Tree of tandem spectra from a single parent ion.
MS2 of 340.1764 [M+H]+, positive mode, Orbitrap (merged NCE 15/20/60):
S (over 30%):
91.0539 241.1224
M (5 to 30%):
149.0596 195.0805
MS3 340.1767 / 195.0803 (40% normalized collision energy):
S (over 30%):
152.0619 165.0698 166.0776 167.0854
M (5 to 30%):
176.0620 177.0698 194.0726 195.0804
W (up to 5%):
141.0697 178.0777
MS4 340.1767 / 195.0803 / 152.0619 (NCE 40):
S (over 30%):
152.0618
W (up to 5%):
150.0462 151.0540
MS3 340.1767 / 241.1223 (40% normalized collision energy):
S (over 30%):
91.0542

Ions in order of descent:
C18H22N5O2+, minus C4H11N5O gives C14H11O+, minus C2H3O gives C12H8+
C18H22N5O2+, minus C2H5N5 gives C16H17O2+
formula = C18H21N5O2
smiles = C(Oc1ccc(CNc2nnnn2C)cc1OCC)c1ccccc1
name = N-[4-(benzyloxy)-3-ethoxybenzyl]-1-methyl-1H-tetrazol-5-amine
